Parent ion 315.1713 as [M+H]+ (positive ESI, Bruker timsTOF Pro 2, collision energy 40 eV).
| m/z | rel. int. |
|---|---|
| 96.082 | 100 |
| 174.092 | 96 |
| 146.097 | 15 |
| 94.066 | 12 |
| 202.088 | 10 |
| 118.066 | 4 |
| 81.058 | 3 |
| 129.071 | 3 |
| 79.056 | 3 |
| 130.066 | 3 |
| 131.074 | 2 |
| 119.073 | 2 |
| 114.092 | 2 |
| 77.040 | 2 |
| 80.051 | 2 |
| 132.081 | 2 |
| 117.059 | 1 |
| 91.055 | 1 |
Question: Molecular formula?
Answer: C18H22N2O3
Question: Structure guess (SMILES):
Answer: O=C(Cc1cccc(N2CCCC2=O)c1)N1CC(O)C2(CC2)C1
